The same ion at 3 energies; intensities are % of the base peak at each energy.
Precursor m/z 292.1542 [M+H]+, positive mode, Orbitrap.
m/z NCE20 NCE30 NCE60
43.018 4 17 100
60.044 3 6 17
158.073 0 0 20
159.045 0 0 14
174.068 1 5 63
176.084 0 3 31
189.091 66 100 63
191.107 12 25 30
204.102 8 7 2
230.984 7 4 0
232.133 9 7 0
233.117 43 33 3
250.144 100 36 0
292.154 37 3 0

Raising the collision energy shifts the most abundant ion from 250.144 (C14H20NO3+) to 43.018 (C2H3O+).
FRAGMENTS	250.144 C14H20NO3+, 233.117 C14H17O3+, 191.107 C12H15O2+, 189.091 C12H13O2+, 176.084 C11H12O2+, 174.068 C11H10O2+, 158.073 C11H10O+, 60.044 C2H6NO+
FORMULA	C16H21NO4
SMILES	COc1ccc(OC)c2c1CCC(NC(C)=O)(C(C)=O)C2
